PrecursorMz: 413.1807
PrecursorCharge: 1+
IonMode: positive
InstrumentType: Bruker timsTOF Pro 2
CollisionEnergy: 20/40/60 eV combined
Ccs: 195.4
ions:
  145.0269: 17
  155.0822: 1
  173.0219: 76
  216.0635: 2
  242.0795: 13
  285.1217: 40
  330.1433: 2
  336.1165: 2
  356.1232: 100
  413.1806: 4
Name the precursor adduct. [M+H]+
Composition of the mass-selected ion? C19H24F3N4O3+
How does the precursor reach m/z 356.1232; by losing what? C3H7N
Empirical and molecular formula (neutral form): C19H23F3N4O3
Q: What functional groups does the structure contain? amide, tertiary amine, urea, benzene ring, piperazine, trifluoromethyl
Compound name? 3-cyclopropyl-1-(2-{4-[2-(trifluoromethyl)benzoyl]piperazin-1-yl}propanoyl)urea
What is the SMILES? CC(C(=O)NC(=O)NC1CC1)N1CCN(C(=O)c2ccccc2C(F)(F)F)CC1
